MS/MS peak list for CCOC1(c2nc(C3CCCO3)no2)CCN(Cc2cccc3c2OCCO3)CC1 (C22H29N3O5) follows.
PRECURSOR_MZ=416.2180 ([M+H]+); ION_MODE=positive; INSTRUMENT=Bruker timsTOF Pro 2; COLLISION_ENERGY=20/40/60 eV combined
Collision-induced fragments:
INTENSE: m/z 149.0606	416.2187
MODERATE: m/z 346.1764	77.0387
FAINT: m/z 105.0340	91.0545	103.0545	93.0701	121.0654	276.1602
Ion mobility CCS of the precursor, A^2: 206.0
